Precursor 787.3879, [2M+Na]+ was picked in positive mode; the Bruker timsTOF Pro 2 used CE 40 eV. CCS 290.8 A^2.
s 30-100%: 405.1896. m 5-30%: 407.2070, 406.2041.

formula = C21H26N4O3
fragments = 405.1896 C21H26N4NaO3+
rdbe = 11
